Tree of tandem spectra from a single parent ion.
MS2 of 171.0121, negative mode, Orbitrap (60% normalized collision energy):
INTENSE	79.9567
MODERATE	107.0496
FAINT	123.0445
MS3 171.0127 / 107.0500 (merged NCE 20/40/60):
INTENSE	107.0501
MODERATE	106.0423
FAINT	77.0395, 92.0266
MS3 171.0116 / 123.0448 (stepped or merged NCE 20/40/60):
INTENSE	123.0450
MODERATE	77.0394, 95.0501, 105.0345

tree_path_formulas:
C7H7O3S-, minus OS gives C7H7O2-
ADDUCT	[M-H]-
FORMULA	C7H8O3S
NAME	P-toluenesulfonic acid
SMILES	Cc1ccc(S(=O)(=O)O)cc1
